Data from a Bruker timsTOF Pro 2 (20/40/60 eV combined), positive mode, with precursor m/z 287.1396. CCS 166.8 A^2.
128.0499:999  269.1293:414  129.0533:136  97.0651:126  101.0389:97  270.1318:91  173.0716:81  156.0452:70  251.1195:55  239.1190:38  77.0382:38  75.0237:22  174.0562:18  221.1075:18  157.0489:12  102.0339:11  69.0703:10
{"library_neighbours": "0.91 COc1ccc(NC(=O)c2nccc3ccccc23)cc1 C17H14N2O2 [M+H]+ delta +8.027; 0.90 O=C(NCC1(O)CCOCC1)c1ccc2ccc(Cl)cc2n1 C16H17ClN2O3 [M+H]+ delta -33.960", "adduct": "[M+H]+", "neutral_mass": "286.1317", "formula": "C16H18N2O3", "fragments": "269.1293 C16H17N2O2+; 251.1195 C16H15N2O+; 239.1190 C15H15N2O+; 173.0716 C10H9N2O+; 156.0452 C10H6NO+; 128.0499 C9H6N+; 97.0651 C6H9O+; 77.0382 C6H5+", "groups": "amide, alcohol, benzene ring, pyridine", "name": "N-[(4-hydroxyoxan-4-yl)methyl]isoquinoline-1-carboxamide", "smiles": "O=C(NCC1(O)CCOCC1)c1nccc2ccccc12"}
